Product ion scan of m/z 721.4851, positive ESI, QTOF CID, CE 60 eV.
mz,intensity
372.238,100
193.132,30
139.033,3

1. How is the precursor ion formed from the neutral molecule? [2M+Na]+
2. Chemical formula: C18H31N5O2
3. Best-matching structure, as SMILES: CC(C)CCn1ccc(NC(=O)N2CCC(CC(=O)N(C)C)CC2)n1
